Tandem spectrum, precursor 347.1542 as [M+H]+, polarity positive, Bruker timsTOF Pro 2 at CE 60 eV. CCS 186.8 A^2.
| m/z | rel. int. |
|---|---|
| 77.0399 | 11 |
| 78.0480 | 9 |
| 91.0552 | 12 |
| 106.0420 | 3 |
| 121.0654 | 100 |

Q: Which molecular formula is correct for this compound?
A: C17H22N4O2S
Q: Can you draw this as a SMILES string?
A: COc1ccc(Cn2ccc(NC(=O)N3CCCSCC3)n2)cc1
